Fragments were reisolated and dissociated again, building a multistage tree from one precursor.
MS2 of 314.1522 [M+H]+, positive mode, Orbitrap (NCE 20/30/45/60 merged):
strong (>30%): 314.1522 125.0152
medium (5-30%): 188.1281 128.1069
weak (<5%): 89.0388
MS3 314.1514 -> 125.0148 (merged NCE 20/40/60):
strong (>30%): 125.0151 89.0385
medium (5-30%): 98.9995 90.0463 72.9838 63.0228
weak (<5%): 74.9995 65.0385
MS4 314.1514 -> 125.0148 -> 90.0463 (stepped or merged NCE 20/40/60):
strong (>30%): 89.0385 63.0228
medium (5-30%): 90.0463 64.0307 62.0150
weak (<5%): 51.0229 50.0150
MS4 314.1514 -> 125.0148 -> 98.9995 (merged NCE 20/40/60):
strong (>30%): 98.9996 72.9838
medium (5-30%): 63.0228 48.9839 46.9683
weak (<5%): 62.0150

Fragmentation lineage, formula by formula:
C16H25ClNO3+ -(C9H19NO3)-> C7H6Cl+ -(Cl)-> C7H6+
C16H25ClNO3+ -(C9H19NO3)-> C7H6Cl+ -(C2H2)-> C5H4Cl+
FORMULA: C16H24ClNO3
SMILES: CC1CN(CC(O)COCc2ccc(Cl)cc2)CC(C)O1
